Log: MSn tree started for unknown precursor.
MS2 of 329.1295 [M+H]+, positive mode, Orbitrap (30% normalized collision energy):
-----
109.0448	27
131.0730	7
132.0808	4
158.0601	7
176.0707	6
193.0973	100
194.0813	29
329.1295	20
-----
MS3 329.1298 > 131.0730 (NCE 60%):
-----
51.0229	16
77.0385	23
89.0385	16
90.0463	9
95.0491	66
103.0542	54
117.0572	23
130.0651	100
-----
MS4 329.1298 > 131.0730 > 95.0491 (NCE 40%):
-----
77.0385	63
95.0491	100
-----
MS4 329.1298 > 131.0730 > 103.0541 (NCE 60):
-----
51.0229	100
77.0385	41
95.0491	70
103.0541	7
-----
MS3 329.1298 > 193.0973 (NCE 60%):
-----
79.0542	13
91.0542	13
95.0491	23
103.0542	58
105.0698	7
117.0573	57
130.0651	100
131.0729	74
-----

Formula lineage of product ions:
C18H18FN2O3+ -(C9H9FNO3)-> C9H9N+ -(CH2N)-> C8H7+
C18H18FN2O3+ -(C8H5FO)-> C10H13N2O2+
- Based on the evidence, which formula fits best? C18H17FN2O3
- Which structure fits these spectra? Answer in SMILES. O=C(Cc1ccc(F)cc1)NCc1ccc(C(=O)O)c(C2CC2)n1
